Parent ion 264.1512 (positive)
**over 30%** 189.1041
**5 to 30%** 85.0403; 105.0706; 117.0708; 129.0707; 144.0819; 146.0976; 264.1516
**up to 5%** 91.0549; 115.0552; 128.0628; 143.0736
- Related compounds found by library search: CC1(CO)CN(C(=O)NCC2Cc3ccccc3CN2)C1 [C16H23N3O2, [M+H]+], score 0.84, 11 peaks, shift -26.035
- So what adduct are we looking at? [M+H]+
- What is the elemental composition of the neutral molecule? C14H18FN3O
- Identify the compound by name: 3-fluoro-N-[(1,2,3,4-tetrahydroisoquinolin-3-yl)methyl]azetidine-1-carboxamide
- What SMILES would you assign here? O=C(NCC1Cc2ccccc2CN1)N1CC(F)C1
- Instrument: Bruker timsTOF Pro 2
- CE: stepped 20/40/60 eV
- CCS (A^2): 161.4
